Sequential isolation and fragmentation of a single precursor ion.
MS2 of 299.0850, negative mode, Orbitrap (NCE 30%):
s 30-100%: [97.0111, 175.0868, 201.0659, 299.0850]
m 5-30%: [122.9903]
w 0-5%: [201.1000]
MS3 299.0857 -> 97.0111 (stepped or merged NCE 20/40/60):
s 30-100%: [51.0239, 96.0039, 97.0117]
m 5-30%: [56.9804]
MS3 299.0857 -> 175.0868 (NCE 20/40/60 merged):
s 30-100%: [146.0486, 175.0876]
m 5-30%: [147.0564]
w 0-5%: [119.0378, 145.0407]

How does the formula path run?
C16H15N2O2S- -(C11H10N2O2)-> C5H5S-
C16H15N2O2S- -(C6H4OS)-> C10H11N2O-
- Which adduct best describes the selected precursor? [M-H]-
- Based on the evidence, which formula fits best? C16H16N2O2S
- In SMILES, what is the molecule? CCN1C(=O)Cc2cc(NC(=O)Cc3cccs3)ccc21
